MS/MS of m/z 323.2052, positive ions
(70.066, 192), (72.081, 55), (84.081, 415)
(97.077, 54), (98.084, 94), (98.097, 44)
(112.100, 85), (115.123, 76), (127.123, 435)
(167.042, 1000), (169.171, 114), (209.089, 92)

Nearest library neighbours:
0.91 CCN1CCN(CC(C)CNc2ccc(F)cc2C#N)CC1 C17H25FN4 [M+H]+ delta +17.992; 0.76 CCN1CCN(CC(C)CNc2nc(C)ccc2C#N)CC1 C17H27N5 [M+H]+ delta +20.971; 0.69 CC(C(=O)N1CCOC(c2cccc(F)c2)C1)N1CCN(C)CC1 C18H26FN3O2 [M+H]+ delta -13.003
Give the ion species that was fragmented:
[M+H]+
Formula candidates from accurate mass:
C12H22N10O (+0.4 ppm), C16H31FO3S (+0.4 ppm), C17H24F2N4 (+3.2 ppm), C14H31ClN4S (+6.6 ppm); 19 CHNOPSFCl formulas within 10 ppm
Identify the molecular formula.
C17H24F2N4
What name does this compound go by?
4-({2-[(4-ethylpiperazin-1-yl)methyl]propyl}amino)-3,5-difluorobenzonitrile
Please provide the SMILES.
CCN1CCN(CC(C)CNc2c(F)cc(C#N)cc2F)CC1
Instrument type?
Bruker timsTOF Pro 2
Energy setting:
40 eV
CCS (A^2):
178.8
